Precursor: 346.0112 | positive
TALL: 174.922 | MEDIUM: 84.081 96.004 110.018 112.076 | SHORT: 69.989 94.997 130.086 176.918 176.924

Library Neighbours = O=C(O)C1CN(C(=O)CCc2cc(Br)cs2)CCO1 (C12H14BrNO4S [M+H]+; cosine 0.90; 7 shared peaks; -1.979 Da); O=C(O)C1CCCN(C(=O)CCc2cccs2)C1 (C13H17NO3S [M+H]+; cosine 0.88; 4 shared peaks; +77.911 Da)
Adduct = [M+H]+
Neutral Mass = 345.0034
Formula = C13H16BrNO3S
Diagnostic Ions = 84.081 = tetrahydropyridinium (piperidine type)
Groups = carboxylic acid, amide, piperidine, thiophene, aryl bromide
Smiles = O=C(O)C1CCCN(C(=O)CCc2cc(Br)cs2)C1
Name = 1-[3-(4-bromothiophen-2-yl)propanoyl]piperidine-3-carboxylic acid
Instrument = Bruker timsTOF Pro 2
Collision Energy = 60 eV
Ccs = 157.3
